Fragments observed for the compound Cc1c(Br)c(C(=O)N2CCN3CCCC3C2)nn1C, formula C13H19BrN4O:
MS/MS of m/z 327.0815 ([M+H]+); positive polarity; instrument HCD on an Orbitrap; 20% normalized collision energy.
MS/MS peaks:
LARGE (30-100%): 327.081 [C13H20BrN4O+] | MEDIUM (5-30%): 125.107 [C7H13N2+] 200.966 [C6H6BrN2O+] 244.008 [C8H11BrN3O+] 284.039 [C11H15BrN3O+]
